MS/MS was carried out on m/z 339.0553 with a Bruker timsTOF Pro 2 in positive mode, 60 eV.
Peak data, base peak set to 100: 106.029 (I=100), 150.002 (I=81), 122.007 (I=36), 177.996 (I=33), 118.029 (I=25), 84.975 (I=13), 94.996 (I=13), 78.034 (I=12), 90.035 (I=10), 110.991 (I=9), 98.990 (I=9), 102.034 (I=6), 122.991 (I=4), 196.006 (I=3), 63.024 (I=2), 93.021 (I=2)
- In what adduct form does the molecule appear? [M+H]+
- Determine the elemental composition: C16H10N4O3S
- Groups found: amide, benzene ring, furan, thiazole
- Output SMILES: O=C(Nc1cccc(-c2nnco2)c1)c1csc(-c2ccoc2)n1
